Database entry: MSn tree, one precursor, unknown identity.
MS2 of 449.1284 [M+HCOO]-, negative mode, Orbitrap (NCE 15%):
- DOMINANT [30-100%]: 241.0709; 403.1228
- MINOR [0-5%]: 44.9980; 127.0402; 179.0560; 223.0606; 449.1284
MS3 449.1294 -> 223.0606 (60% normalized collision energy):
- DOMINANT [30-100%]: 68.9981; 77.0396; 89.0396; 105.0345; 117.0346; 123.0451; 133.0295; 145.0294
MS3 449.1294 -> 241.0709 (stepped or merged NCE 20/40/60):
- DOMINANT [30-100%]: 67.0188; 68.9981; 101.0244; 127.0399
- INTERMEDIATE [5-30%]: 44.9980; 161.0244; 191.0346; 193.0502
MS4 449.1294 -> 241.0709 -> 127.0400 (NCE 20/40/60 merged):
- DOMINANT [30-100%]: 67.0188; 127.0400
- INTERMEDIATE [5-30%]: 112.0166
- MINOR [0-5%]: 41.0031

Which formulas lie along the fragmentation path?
C18H25O13- -(C7H14O8)-> C11H11O5-
C18H25O13- -(C7H12O7)-> C11H13O6- -(C5H6O3)-> C6H7O3-
{"formula": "C17H24O11", "np_class": "Terpenoids > Monoterpenoids > Iridoids monoterpenoids", "smiles": "COC(=O)C1=COC(OC2OC(CO)C(O)C(O)C2O)C2C1C=CC2(O)CO", "name": "Gardenoside", "main_family": "Rubiaceae"}
